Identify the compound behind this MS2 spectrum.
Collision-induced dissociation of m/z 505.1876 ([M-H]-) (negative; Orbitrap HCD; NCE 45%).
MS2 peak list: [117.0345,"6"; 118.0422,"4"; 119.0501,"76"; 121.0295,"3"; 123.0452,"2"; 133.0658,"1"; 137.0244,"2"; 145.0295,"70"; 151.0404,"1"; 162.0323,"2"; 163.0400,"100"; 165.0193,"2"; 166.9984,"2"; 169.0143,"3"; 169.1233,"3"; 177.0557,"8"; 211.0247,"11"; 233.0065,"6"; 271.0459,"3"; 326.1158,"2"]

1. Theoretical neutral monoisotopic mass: 506.1941
2. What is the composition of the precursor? C29H29O8-
3. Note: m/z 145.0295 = C9H5O2-
4. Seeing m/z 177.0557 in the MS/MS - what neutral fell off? C19H20O5
5. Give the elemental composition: C29H30O8
6. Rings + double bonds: 15
7. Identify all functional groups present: ester; phenol; methoxy; benzene ring
8. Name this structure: Lariciresinol p-coumarate
9. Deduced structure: COc1cc(CC2COC(c3ccc(O)c(OC)c3)C2COC(=O)C=Cc2ccc(O)cc2)ccc1O
10. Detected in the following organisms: Larix gmelinii
